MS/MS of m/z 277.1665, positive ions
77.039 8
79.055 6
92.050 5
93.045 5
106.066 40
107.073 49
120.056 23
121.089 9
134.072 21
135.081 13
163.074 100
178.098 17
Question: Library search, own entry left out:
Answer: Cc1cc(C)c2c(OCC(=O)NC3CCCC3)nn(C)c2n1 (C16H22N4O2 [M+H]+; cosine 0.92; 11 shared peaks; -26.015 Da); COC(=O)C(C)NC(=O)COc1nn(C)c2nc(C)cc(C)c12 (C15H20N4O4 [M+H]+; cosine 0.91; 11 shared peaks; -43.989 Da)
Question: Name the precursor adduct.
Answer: [M+H]+
Question: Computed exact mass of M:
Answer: 276.1586
Question: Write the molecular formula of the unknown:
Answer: C14H20N4O2
Question: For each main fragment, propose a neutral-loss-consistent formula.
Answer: 178.098 C9H12N3O+; 134.072 C7H8N3+
Question: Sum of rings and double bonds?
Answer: 7
Question: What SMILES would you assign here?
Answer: Cc1cc(C)c2c(OCC(=O)NC(C)C)nn(C)c2n1
Question: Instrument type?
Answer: Bruker timsTOF Pro 2
Question: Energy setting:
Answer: 60 eV
Question: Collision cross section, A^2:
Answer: 168.8
